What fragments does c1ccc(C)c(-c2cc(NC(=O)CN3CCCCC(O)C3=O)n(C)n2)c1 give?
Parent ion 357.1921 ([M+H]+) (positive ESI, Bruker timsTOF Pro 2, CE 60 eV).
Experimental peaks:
188.1192:999 <C11H14N3+>
114.0920:398 <C6H12NO+>
173.0955:366
130.0659:291
132.0784:229
85.0657:178 <C5H9O+>
91.0549:153 <C7H7+>
171.0927:138 <C11H11N2+>
131.0733:129
70.0663:102 <C4H8N+>
144.0815:101
157.0766:97 <C10H9N2+>
146.0845:80
147.0929:78
117.0580:76 <C8H7N+>
156.0692:69 <C10H8N2+>
